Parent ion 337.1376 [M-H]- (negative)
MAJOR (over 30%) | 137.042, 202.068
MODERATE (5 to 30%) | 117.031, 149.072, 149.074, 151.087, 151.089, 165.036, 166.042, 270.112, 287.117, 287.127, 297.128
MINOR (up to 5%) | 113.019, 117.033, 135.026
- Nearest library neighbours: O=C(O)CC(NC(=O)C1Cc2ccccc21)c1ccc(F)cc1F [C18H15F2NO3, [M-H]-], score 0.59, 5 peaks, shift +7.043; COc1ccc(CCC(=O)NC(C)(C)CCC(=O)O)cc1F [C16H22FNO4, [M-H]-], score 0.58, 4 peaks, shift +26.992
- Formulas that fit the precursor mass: C12H26N4O3S2 (+0.7 ppm), C17H20F2N2O3 (+2.0 ppm), C16H25ClF2O3 (-3.4 ppm), C10H17F3N8O2 (+6.6 ppm), C15H28FO3PS (-9.5 ppm); 52 CHNOPSFCl formulas within 10 ppm
- What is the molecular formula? C17H20F2N2O3
- Give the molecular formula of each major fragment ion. 287.117 C16H16FN2O2-, 151.087 C8H11N2O-, 149.072 C8H9N2O-
- Top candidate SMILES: CC(C)N1C(=O)CCC1C(=O)NC1(c2c(F)cccc2F)COC1
- Which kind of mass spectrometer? Bruker timsTOF Pro 2
- CE: 20/40/60 eV combined
- CCS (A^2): 173.6
